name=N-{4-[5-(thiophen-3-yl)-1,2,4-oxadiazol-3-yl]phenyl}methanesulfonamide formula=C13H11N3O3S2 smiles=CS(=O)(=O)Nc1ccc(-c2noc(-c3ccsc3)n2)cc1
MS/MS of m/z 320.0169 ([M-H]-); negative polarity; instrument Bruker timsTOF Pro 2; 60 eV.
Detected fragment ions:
dominant (over 30%) | 130.041 [C7H4N3-] 131.049 78.987 [CH3O2S-] 158.036 [C8H4N3O-]
intermediate (5 to 30%) | 63.963 [O2S-] 209.026
minor (up to 5%) | 129.032
